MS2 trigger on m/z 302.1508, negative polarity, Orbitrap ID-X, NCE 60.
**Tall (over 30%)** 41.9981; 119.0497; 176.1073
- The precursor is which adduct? [M-H]-
- Formula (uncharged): C16H21N3O3
- Which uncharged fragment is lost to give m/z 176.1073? C5H6N2O2
- Putative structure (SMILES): C(=O)(N1CCC(c2ccc(O)cc2)CC1)C1(NC(N)=O)CC1
